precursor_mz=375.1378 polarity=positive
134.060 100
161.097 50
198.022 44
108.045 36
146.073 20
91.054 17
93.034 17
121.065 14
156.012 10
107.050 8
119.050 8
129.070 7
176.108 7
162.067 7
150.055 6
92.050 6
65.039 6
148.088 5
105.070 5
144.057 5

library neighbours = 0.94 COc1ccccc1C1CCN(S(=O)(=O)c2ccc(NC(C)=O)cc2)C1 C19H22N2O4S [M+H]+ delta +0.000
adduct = [M+H]+
formula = C19H22N2O4S
fragments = 198.022 C8H8NO3S+; 161.097 C11H13O+; 134.060 C8H8NO+
diagnostic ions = 91.054 = benzyl/tropylium
rdbe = 10
smiles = c1cc(S(=O)(=O)N2CCC(c3ccc(OC)cc3)C2)ccc1NC(C)=O
instrument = Bruker timsTOF Pro 2
collision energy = 40 eV
ccs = 190.6
